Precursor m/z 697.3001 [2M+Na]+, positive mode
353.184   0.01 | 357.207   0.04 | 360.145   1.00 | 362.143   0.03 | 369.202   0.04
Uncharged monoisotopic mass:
337.1557
What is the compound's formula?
C17H24ClN3O2
Which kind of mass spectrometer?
Bruker timsTOF Pro 2
Energy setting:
stepped 20/40/60 eV
Collision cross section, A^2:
271.1
